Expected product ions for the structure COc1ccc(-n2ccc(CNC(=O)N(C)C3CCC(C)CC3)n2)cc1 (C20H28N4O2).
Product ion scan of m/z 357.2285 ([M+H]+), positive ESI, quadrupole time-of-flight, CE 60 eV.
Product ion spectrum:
187.087 (100, C11H11N2O+), 156.069 (78, C10H8N2+), 172.064 (52, C10H8N2O+), 143.061 (45, C9H7N2+), 144.068 (44, C9H8N2+), 171.056 (42, C10H7N2O+), 97.102 (31, C7H13+), 132.045 (31), 145.054 (30), 129.058 (29), 160.076 (28), 117.058 (26), 155.061 (26, C10H7N2+), 134.061 (14, C8H8NO+), 147.068 (9, C7H7N4+), 77.039 (8, C6H5+), 107.050 (8, C7H7O+), 104.050 (7), 186.079 (5, C11H10N2O+), 92.026 (4, C4H2N3+)
